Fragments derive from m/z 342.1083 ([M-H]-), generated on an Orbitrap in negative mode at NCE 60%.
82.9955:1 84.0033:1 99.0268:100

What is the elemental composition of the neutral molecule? C18H18FN3OS
Detected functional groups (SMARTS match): amide; benzene ring; thiazole; aryl fluoride
Tentative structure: Cc1ccc(NC(=O)c2sc(-n3cccc3)nc2C(C)C)cc1F
Library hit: N-(3-FLUORO-4-METHYLPHENYL)-4-(PROPAN-2-YL)-2-(1H-PYRROL-1-YL)-1,3-THIAZOLE-5-CARBOXAMIDE
